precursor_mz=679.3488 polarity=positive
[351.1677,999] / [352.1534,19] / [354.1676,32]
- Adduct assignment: [2M+Na]+
- Neutral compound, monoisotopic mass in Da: 328.1787
- Which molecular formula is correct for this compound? C19H24N2O3
- Interpreted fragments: 351.1677 C19H24N2NaO3+
- Instrument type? Bruker timsTOF Pro 2
- CE: 20 eV
- CCS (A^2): 256.7
